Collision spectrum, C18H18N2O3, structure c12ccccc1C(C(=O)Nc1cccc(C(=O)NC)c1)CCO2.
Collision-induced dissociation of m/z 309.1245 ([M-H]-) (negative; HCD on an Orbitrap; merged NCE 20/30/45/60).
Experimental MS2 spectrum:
high, over 30%: m/z 309.126 [C18H17N2O3-]	175.052 [C9H7N2O2-]	149.072 [C8H9N2O-]	92.050 [C6H6N-]
mid, 5 to 30%: m/z 159.045 [C10H7O2-]	133.066 [C9H9O-]	41.998 [CNO-]
low, up to 5%: m/z 131.050	118.030 [C7H4NO-]
